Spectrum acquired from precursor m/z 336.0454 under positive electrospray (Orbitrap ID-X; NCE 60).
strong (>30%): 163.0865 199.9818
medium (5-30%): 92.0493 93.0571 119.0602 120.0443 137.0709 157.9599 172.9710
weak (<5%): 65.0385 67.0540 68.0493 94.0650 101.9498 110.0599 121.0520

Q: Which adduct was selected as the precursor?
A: [M+H]+
Q: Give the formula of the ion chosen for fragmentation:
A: C13H15BrN5O+
Q: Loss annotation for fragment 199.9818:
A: C7H8N2O
Q: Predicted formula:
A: C13H14BrN5O
Q: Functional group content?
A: aniline nitrogen, pyrimidine, aryl bromide
Q: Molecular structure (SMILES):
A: O=c1cc(C2CC2)ncn1CCNc1ncc(Br)cn1
